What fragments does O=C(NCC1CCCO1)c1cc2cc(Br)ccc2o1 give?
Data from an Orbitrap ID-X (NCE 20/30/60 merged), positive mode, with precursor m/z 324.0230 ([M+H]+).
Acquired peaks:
• (43.018, 12)
• (44.013, 4)
• (55.054, 13)
• (57.070, 17)
• (65.038, 4)
• (67.054, 44)
• (84.081, 9)
• (85.065, 96)
• (118.041, 19)
• (128.070, 5)
• (166.949, 68)
• (196.959, 5)
• (222.939, 100)
• (228.928, 5)
• (239.965, 80)
• (245.931, 4)
• (251.965, 14)
• (306.012, 7)
• (324.023, 69)
